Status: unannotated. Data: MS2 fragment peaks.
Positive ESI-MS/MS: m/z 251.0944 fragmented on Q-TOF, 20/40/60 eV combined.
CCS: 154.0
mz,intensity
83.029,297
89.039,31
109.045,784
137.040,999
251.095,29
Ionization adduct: [M+H]+. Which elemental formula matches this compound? C11H11FN4O2. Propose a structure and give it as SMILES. COc1nc(NC(=O)c2cc(C)cc(F)c2)n[nH]1.
